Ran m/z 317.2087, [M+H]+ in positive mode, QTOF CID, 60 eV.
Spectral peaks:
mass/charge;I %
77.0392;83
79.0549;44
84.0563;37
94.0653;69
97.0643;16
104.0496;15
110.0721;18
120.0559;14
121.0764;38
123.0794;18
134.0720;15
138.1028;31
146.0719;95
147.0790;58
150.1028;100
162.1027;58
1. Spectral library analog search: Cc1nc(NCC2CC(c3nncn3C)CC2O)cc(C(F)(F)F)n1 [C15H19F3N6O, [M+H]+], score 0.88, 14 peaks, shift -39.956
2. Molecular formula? C16H24N6O
3. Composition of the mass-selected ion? C16H25N6O+
4. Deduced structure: CCc1cc(C)nc(NCC2CC(c3nncn3C)CC2O)n1
